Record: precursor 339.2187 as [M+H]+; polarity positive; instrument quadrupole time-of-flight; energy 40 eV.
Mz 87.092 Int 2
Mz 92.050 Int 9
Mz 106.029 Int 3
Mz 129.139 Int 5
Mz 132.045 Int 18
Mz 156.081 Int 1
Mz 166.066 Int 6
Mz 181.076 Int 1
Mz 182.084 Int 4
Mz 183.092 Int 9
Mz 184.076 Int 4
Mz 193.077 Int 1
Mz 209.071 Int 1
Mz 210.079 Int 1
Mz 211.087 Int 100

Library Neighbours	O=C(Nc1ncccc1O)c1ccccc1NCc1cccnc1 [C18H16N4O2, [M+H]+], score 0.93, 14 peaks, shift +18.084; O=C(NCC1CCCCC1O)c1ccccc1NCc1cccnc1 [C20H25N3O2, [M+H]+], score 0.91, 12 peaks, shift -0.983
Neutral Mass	338.2107
Candidate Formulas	C17H27FN4O2 (-1.1 ppm), C20H26N4O (+2.3 ppm), C10H27FN10S (-3.2 ppm), C16H32ClFN2O2 (-6.5 ppm), C13H23FN10 (+6.8 ppm); 24 CHNOPSFCl formulas within 10 ppm
Formula	C20H26N4O
Smiles	N1(C(=O)c2ccccc2NCc2cccnc2)CCN(C(C)C)CC1
